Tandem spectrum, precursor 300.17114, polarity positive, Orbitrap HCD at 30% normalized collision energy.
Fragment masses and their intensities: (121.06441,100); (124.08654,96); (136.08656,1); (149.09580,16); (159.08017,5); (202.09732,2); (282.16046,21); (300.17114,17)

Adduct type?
[M+H]+
Identify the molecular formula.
C17H21N3O2
Present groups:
amide; methoxy; benzene ring; pyrazole
What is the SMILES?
COc1ccc(CC(C)C(=O)Nc2cc(C3CC3)[nH]n2)cc1
